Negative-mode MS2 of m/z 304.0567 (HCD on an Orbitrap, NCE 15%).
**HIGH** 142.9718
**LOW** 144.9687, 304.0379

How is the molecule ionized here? [M-H]-
Monoisotopic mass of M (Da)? 305.0641
Possible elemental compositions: C9H15F3NO5P (-0.1 ppm), C22H8FN (-0.3 ppm), C16H16ClNOS (-0.4 ppm), C8H18Cl2FN5S (-1.4 ppm), C12H17FNO3PS (-3.6 ppm); 25 CHNOPSFCl formulas within 5 ppm
From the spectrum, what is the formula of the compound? C16H16ClNOS
Structural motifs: amide; thioether; benzene ring; aryl chloride
Best-matching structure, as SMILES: Cc1ccc(NC(=O)CCSc2ccc(Cl)cc2)cc1
